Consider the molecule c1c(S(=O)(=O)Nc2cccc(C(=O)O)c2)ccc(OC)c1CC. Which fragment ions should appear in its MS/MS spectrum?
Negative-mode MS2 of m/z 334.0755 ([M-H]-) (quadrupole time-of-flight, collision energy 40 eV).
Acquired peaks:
above 30% of base peak at m/z 211.0998.
5-30% at m/z 183.0115 [C8H7O3S-],196.0761,199.0428 [C9H11O3S-],210.0919,260.0384 [C13H10NO3S-],274.0536 [C14H12NO3S-],275.0617 [C14H13NO3S-].
CCS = 179.0
